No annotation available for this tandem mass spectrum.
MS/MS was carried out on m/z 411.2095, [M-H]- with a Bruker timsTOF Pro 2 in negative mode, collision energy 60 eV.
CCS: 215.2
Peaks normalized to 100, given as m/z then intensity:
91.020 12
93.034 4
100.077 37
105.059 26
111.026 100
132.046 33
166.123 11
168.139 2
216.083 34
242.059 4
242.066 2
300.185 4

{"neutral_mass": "412.2162", "precursor_ion": "C24H28FN2O3-", "fragments": "216.083 C13H11FNO-, 111.026 C6H4FO-, 100.077 C5H10NO-", "formula": "C24H29FN2O3", "rdbe": "11", "groups": "amide; benzene ring; piperidine; aryl fluoride", "smiles": "CC(C)(C)C(=O)N1CCC(C(=O)Nc2cccc(COc3cccc(F)c3)c2)CC1"}
